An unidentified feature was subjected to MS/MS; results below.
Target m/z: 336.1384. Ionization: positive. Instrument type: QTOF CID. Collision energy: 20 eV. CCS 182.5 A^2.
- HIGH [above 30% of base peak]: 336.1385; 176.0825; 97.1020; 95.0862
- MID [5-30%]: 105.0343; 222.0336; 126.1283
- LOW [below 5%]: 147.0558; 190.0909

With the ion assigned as [M+H]+, the free molecule has mass 336.1384 - 1.0073 = 335.1311.
formula_candidates=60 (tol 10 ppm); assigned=C16H21N3O3S; error=+2.3 ppm; rdbe=8
Main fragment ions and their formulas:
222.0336 C9H8N3O2S+, loss of C7H14O
176.0825 C9H10N3O+, loss of C7H12O2S
147.0558 C8H7N2O+, loss of C8H15NO2S
97.1020 C7H13+, loss of C9H9N3O3S
95.0862 C7H11+, loss of C9H11N3O3S
Substructures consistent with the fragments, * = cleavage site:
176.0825 *NCc1noc(-c2ccccc2)n1
147.0558 *c1noc(-c2ccccc2)n1
97.1020 *CC1CCCCC1
95.0862 *CC1CCCCC1
Candidate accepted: O=S(=O)(CC1CCCCC1)NCc1noc(-c2ccccc2)n1, C16H21N3O3S.
